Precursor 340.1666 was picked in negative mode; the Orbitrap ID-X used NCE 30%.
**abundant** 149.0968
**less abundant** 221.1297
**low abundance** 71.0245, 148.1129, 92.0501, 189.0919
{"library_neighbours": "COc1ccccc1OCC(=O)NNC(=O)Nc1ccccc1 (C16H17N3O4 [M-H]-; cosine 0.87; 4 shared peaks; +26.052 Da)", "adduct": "[M-H]-", "formula": "C19H23N3O3", "precursor_ion": "C19H22N3O3-", "rdbe": "10", "name": "2-[(2-isopropyl-5-methylphenoxy)acetyl]-N-phenylhydrazinecarboxamide", "smiles": "Cc1ccc(C(C)C)c(OCC(=O)NNC(=O)Nc2ccccc2)c1"}
